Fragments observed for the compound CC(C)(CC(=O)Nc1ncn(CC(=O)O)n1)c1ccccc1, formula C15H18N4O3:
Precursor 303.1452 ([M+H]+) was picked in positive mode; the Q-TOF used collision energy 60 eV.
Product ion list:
65.039 (23), 70.040 (30), 77.039 (22), 79.055 (44), 85.051 (41), 91.055 (999), 97.051 (56), 119.086 (88)
